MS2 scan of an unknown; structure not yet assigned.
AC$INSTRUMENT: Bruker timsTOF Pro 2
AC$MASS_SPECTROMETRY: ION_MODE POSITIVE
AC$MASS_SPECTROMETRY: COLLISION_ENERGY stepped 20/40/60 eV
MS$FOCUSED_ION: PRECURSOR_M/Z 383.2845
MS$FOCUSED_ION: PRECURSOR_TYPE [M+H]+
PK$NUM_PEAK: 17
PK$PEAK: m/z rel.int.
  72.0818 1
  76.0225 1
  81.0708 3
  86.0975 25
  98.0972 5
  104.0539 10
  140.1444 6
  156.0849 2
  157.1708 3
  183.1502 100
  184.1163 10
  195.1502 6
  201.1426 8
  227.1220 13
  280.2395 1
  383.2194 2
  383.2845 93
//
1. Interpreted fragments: 227.1220 C11H19N2OS+, 184.1163 C10H18NS+, 183.1502 C10H19N2O+, 104.0539 C4H10NS+, 86.0975 C5H12N+
2. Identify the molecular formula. C20H38N4OS
3. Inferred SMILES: CC(C)(CNC(=O)NCC1(N2CCSCC2)CCCC1)N1CCCCC1
